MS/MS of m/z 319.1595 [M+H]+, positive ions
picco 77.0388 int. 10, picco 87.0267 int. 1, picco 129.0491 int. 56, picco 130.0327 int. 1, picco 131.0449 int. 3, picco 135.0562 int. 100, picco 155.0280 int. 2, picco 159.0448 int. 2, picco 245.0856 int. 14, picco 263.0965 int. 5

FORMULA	C16H22N4OS
NAME	1-tert-butyl-5-cyclopropyl-N-(4,5-dimethyl-1,3-thiazol-2-yl)-1H-pyrazole-3-carboxamide
SMILES	Cc1nc(NC(=O)c2cc(C3CC3)n(C(C)(C)C)n2)sc1C
INSTRUMENT	Bruker timsTOF Pro 2
COLLISION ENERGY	40 eV
CCS	181.6
